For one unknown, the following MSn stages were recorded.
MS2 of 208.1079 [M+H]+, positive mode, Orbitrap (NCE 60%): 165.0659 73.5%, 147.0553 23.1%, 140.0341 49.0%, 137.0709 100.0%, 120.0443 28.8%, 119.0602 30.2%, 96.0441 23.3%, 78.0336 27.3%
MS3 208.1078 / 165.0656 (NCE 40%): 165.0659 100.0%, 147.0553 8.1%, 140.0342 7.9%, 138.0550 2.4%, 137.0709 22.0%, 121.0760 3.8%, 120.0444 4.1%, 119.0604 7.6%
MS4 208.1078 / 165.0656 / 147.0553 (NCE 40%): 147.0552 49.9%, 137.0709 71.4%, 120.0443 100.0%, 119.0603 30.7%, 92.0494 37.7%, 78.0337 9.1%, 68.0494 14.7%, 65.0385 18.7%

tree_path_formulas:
C10H14N3O2+, minus C2H5N gives C8H9N2O2+, minus H2O gives C8H7N2O+
So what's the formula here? C10H13N3O2. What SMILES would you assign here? c1nc(N2CCNCC2)ccc1C(=O)O.
